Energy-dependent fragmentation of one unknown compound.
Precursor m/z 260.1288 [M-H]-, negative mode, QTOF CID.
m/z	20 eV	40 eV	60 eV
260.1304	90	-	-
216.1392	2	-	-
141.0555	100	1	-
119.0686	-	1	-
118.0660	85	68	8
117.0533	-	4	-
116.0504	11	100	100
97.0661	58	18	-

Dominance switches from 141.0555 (C7H9O3-) to 116.0504 (C8H6N-) across the collision energy range.
FORMULA: C15H19NO3
SMILES: CC(C)(CC(=O)O)CC(=O)N1CCc2ccccc21
NAME: 5-(2,3-dihydro-1H-indol-1-yl)-3,3-dimethyl-5-oxopentanoic acid
